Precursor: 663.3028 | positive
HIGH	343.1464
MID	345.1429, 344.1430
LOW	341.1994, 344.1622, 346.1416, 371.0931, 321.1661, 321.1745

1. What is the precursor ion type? [2M+Na]+
2. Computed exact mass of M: 320.1558
3. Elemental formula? C17H24N2O2S
4. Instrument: Bruker timsTOF Pro 2
5. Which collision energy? 40 eV
6. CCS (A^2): 252.6
